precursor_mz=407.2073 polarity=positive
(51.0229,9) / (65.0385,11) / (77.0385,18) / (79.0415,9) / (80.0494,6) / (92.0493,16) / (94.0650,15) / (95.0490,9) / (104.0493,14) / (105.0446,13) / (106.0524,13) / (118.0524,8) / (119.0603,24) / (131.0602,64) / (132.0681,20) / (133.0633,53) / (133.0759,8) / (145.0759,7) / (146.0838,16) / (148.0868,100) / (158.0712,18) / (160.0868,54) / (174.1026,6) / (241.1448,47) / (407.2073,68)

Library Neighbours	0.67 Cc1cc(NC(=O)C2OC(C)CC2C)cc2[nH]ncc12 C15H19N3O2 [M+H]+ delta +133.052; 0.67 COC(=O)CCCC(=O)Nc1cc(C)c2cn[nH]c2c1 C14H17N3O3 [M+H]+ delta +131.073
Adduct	[M+H]+
Formula	C23H26N4O3
Precursor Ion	C23H27N4O3+
Fragments	241.1448 C14H17N4+; 160.0868 C9H10N3+; 158.0712 C9H8N3+; 148.0868 C8H10N3+; 133.0633 C7H7N3+; 132.0681 C8H8N2+; 131.0602 C8H7N2+; 119.0603 C7H7N2+
Rdbe	13
Smiles	C12CN(C(=O)COc3ccccc3OC)CC1CN(c1nc3ccccc3n1C)C2
Instrument	Orbitrap ID-X, MSn scans merged into one pseudo-MS2
Collision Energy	stepped or merged NCE 20/40/45/60
